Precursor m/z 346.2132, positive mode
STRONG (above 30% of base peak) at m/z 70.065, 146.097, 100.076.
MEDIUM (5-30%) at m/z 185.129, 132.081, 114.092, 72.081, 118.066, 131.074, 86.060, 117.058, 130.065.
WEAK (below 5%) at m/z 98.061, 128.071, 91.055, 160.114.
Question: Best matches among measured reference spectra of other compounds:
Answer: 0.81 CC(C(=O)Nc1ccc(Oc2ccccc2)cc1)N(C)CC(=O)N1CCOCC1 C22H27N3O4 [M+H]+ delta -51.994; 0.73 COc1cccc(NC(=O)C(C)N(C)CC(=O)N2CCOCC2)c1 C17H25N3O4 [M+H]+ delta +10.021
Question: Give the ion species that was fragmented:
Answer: [M+H]+
Question: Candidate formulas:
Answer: C19H27N3O3 (+2.0 ppm), C17H29F2N3S (+2.6 ppm), C15H31F3NO2P (+4.3 ppm), C14H27F4N3O2 (+5.7 ppm); 27 CHNOPSFCl formulas within 10 ppm
Question: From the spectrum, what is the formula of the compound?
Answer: C19H27N3O3
Question: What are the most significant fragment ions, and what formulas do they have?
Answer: 146.097 C10H12N+; 100.076 C5H10NO+; 70.065 C4H8N+
Question: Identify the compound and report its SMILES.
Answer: CC(C(=O)N1CCCc2ccccc21)N(C)CC(=O)N1CCOCC1
Question: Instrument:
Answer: Bruker timsTOF Pro 2
Question: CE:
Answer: 60 eV
Question: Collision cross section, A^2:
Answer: 186.2
